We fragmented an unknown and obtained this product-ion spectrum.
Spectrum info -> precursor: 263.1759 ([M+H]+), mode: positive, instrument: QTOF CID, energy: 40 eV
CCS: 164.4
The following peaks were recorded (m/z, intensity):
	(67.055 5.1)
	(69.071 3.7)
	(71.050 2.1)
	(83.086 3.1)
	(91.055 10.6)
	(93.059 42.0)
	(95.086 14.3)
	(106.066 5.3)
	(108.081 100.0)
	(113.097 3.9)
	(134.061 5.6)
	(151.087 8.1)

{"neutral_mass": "262.1681", "precursor_ion": "C15H23N2O2+", "fragments": "108.081 C7H10N+; 95.086 C7H11+; 93.059 C6H7N+", "formula": "C15H22N2O2", "rdbe": "6", "groups": "amide, aniline nitrogen, benzene ring", "smiles": "Cc1c(NC(C)C2CCOCC2)cccc1C(N)=O"}
